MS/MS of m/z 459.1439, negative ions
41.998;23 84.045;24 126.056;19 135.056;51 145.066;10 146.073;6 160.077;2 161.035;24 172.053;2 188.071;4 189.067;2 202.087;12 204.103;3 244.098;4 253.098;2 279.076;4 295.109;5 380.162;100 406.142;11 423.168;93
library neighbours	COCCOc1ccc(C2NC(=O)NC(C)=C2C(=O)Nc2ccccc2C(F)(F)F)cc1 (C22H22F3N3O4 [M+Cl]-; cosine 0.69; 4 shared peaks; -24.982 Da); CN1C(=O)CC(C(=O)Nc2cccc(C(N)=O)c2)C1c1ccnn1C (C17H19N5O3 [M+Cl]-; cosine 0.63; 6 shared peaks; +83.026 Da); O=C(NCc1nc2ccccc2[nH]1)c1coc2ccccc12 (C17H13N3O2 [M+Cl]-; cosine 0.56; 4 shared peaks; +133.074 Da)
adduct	[M+Cl]-
formula	C22H24N4O5
precursor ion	C22H24ClN4O5-
neutral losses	ClH (hydrogen chloride) to 423.168
groups	amide, lactam, imide, methoxy, urea, benzene ring
smiles	COc1ccc(C2C(C(=O)Nc3cccc(C(=O)NC(N)=O)c3)CCC(=O)N2C)cc1
instrument	Orbitrap ID-X, MSn scans merged into one pseudo-MS2
collision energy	stepped or merged NCE 15/20/40/60
